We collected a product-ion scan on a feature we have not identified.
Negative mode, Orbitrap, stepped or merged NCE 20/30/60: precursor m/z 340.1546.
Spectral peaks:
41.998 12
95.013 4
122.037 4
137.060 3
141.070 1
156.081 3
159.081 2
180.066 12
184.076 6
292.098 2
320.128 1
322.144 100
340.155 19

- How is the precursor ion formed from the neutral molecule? [M-H]-
- Monoisotopic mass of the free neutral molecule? 341.1627
- Elemental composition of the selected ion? C20H22NO4-
- For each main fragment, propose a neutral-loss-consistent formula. 322.144 C20H20NO3-, 184.076 C12H10NO-, 180.066 C9H10NO3-, 137.060 C8H9O2-, 122.037 C7H6O2-, 95.013 C5H3O2-, 41.998 CNO-
- Annotation, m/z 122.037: C7H6O2-
- Annotated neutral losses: H2O (water) to 322.144
- Which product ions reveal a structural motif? 41.998 = cyanate
- Elemental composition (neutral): C20H23NO4
- DBE: 10
- Can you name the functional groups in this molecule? amide; alcohol; methoxy; benzene ring
- Elucidated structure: O(C)c1cc(OC)cc(C(=O)NCC2(O)CCc3ccccc3C2)c1
